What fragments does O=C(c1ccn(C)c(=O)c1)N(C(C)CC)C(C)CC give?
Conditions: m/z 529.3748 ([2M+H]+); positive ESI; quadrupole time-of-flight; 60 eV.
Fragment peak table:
ms2 = [(110.061, 0.28, "C6H8NO+"), (125.071, 0.02), (136.042, 0.02, "C7H6NO2+"), (138.057, 0.02, "C7H8NO2+"), (153.067, 0.49, "C7H9N2O2+"), (208.121, 0.04), (209.129, 1.00), (265.191, 0.84)]
CCS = 233.6
